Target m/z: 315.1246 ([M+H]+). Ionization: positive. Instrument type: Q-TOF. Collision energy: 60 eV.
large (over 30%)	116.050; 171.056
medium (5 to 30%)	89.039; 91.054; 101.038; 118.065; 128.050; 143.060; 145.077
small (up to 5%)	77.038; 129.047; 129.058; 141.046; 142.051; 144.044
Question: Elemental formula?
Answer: C19H14N4O
Question: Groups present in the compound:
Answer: urea, benzene ring, pyridine
Question: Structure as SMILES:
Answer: O=C(Nc1cnc2ccccc2c1)Nc1cnc2ccccc2c1
Question: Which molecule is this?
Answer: 1,3-bis(quinolin-3-yl)urea
